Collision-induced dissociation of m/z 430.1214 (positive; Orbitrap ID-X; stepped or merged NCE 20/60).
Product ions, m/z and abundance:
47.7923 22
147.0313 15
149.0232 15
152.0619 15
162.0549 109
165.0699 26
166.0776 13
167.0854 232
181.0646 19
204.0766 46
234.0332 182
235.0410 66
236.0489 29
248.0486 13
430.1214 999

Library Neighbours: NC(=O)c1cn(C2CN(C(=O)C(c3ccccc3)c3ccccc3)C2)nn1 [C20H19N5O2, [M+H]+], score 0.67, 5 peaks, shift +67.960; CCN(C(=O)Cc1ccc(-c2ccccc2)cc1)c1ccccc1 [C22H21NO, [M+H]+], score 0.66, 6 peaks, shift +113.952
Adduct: [M+H]+
Neutral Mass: 429.1147
Candidate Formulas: C24H19N3O3S (-1.4 ppm), C17H30ClFNO2PS2 (+3.1 ppm), C15H28ClN3O5S2 (-4.1 ppm), C11H25ClFN3O11 (-4.8 ppm); 117 CHNOPSFCl formulas within 5 ppm
Formula: C24H19N3O3S
Fragments: 234.0332 C10H8N3O2S+, 204.0766 C10H10N3O2+, 167.0854 C13H11+
Name: 2-{[5-(1,3-benzodioxol-5-yl)-4-methyl-4H-1,2,4-triazol-3-yl]sulfanyl}-1-(biphenyl-4-yl)ethanone
Smiles: c1(-c2nnc(SCC(=O)c3ccc(-c4ccccc4)cc3)n2C)ccc2c(c1)OCO2
